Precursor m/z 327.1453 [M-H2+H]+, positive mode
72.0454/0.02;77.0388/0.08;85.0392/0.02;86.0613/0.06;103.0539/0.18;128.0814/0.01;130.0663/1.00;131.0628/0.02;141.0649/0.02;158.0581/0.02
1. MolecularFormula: C17H20N4O3
2. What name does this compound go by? 2-(3,5-dimethyl-1H-pyrazol-1-yl)-N-[1-(3-oxo-3,4-dihydro-2H-1,4-benzoxazin-6-yl)ethyl]acetamide
3. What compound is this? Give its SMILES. c1(C)cc(C)n(CC(=O)NC(C)c2ccc3c(c2)NC(=O)CO3)n1
4. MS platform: Bruker timsTOF Pro 2
5. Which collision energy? 60 eV
6. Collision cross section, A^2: 173.0
